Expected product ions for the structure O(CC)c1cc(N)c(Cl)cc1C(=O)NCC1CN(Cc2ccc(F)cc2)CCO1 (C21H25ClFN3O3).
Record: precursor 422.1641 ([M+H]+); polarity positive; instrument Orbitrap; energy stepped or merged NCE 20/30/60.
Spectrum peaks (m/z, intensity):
strong (over 30%): 170.0005 [C7H5ClNO2+] 198.0319 [C9H9ClNO2+] | medium (5 to 30%): 109.0446 [C7H6F+] 135.0678 170.0368 [C8H9ClNO+] | weak (up to 5%): 114.0104 [C5H5ClN+] 142.0054 [C6H5ClNO+] 162.0550 [C9H8NO2+] 180.0213 [C9H7ClNO+] 422.1648 [C21H26ClFN3O3+]
